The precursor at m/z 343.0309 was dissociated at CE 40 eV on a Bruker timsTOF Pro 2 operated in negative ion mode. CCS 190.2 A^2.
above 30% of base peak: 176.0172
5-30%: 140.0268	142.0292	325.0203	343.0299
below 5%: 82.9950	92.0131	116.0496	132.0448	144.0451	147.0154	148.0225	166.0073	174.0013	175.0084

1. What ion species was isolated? [M-H]-
2. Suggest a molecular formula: C17H13ClN2O2S
3. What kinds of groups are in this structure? amide; benzene ring; pyridine; thiophene; aryl chloride
4. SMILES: Cc1cc(Cl)ccc1NC(=O)c1ccc(-c2cccs2)[nH]c1=O
5. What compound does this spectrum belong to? N-(4-chloro-2-methylphenyl)-2-oxo-6-(thiophen-2-yl)-1,2-dihydropyridine-3-carboxamide
